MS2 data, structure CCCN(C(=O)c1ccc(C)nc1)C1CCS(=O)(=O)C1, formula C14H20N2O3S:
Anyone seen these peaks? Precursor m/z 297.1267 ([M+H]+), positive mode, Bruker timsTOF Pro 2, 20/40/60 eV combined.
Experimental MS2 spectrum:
65.0389|4.1;
92.0497|55.4;
94.0650|9.7;
107.0732|2.5;
120.0448|100.0;
122.0602|14.7;
133.0759|2.0;
136.0760|3.7;
137.0720|2.8;
161.0710|2.1;
179.1181|4.9;
231.1499|5.7;
297.1275|80.1
